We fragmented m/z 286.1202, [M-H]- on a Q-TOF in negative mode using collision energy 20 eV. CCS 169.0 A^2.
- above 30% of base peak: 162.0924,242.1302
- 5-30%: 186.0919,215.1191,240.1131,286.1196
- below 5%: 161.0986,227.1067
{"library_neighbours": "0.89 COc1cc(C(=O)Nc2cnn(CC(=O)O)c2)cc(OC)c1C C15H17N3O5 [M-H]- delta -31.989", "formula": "C15H17N3O3", "precursor_ion": "C15H16N3O3-", "fragments": "242.1302 C14H16N3O-, 240.1131 C14H14N3O-, 162.0924 C10H12NO-", "groups": "carboxylic acid, amide, benzene ring, pyrazole", "smiles": "CC(C)c1cccc(C(=O)Nc2cnn(CC(=O)O)c2)c1"}
